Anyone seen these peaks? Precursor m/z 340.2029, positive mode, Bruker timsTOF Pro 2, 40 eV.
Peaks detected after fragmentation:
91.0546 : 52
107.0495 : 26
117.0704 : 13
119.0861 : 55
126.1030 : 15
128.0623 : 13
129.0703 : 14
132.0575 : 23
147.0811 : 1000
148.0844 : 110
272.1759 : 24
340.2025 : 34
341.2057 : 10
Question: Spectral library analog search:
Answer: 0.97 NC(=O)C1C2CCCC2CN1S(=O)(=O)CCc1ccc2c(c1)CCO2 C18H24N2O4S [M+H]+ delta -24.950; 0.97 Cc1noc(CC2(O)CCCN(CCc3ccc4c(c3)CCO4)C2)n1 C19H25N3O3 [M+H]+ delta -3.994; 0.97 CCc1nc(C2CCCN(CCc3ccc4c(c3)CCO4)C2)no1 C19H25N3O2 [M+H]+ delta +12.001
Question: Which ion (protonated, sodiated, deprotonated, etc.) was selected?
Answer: [M+H]+
Question: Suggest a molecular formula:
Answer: C20H25N3O2
Question: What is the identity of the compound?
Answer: 3-(5-cyclopropyl-1,2,4-oxadiazol-3-yl)-1-[2-(2,3-dihydro-1-benzofuran-5-yl)ethyl]piperidine
Question: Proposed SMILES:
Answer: c1cc2c(cc1CCN1CCCC(c3noc(C4CC4)n3)C1)CCO2
